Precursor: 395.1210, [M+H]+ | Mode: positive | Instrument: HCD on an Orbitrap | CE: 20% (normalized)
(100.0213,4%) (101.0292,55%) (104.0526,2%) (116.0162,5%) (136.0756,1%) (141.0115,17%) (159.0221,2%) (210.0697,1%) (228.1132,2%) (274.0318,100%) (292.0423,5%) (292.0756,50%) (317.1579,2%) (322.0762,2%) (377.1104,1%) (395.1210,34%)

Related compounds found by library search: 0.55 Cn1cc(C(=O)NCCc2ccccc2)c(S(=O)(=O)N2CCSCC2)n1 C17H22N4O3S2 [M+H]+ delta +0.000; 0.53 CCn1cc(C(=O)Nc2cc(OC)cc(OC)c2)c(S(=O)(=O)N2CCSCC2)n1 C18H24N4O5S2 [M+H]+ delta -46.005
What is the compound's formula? C17H22N4O3S2
Which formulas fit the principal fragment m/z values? 292.0756 C13H14N3O3S+; 274.0318 C9H12N3O3S2+; 116.0162 C4H6NOS+; 101.0292 C4H7NS+; 100.0213 C4H6NS+
Which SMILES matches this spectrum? Cc1cc(C)cc(NC(=O)c2cn(C)nc2S(=O)(=O)N2CCSCC2)c1
Compound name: N-(3,5-DIMETHYLPHENYL)-1-METHYL-3-(THIOMORPHOLINE-4-SULFONYL)-1H-PYRAZOLE-4-CARBOXAMIDE
